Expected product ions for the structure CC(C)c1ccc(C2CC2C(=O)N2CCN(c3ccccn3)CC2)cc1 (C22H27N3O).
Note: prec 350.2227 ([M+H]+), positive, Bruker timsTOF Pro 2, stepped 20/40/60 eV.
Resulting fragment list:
m/z,Relative intensity,annotation
145.0653,100,C10H9O+
350.2228,67,C22H28N3O+
127.0546,64,C10H7+
164.1188,54,C9H14N3+
117.0702,32,C9H9+
121.0764,27,C7H9N2+
115.0544,11,C9H7+
91.0541,5,C7H7+
162.1027,2,C9H12N3+
155.0611,2,
CCS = 188.7
